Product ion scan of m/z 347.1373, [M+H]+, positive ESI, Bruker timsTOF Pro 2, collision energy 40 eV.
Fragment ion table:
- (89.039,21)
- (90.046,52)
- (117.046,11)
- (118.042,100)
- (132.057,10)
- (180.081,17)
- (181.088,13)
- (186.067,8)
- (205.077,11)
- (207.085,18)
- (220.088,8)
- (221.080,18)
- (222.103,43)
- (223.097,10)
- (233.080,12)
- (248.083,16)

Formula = C17H14N8O
Name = N-[3-(1H-1,2,3,4-tetrazol-1-yl)phenyl]-4-[(1H-1,2,4-triazol-1-yl)methyl]benzamide
Smiles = c1(Cn2cncn2)ccc(C(=O)Nc2cccc(-n3cnnn3)c2)cc1
